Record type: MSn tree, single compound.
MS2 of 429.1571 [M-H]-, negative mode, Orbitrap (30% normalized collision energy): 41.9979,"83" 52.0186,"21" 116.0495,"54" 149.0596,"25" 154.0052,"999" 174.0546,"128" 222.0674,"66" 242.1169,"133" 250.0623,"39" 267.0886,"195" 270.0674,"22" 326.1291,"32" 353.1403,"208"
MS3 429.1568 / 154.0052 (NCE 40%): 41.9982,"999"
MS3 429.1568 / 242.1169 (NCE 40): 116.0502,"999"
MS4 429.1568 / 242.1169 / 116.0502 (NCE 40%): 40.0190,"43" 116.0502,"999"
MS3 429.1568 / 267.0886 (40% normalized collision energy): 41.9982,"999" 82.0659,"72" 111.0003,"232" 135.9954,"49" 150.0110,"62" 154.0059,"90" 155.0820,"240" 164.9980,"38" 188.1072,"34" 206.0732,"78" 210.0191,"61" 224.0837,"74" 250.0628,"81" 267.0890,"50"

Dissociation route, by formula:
C23H26ClN2O4-, minus C10H10O2 gives C13H16ClN2O2-
Formula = C23H27ClN2O4
Name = methyl N-((4-chlorophenyl)carbonyl)leucylphenylalaninate
Smiles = COC(=O)C(Cc1ccccc1)NC(=O)C(CC(C)C)NC(=O)c1ccc(Cl)cc1
